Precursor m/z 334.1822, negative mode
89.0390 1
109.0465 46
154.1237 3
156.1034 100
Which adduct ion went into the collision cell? [M-H]-. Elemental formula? C19H26FNO3. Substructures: carboxylic acid, amide, benzene ring, piperidine, aryl fluoride. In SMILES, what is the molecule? CC(CC(=O)N1CCCC(CCC(=O)O)C1)Cc1cccc(F)c1. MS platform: Bruker timsTOF Pro 2. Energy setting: 40 eV. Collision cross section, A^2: 180.7.
